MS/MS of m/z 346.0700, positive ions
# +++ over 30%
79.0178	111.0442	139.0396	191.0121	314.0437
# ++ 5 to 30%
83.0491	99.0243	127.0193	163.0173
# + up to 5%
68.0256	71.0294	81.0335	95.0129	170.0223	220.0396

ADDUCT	[M+H]+
NEUTRAL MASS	345.0624
CANDIDATE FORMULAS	C15H11F4NO4 (+0.9 ppm), C13H16F5NS2 (-5.0 ppm), C7H16ClF4N5O2S (-6.4 ppm), C10H12FN7O4S (-8.2 ppm), C11H16ClN7S2 (+8.7 ppm); 101 CHNOPSFCl formulas within 10 ppm
FORMULA	C15H11F4NO4
PRECURSOR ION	C15H12F4NO4+
RDBE	9
SMILES	COC(=O)c1ccc(CNC(=O)c2ccc(F)cc2C(F)(F)F)o1
NAME	methyl 5-({[4-fluoro-2-(trifluoromethyl)phenyl]formamido}methyl)furan-2-carboxylate
INSTRUMENT	Bruker timsTOF Pro 2
COLLISION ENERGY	stepped 20/40/60 eV
CCS	172.5
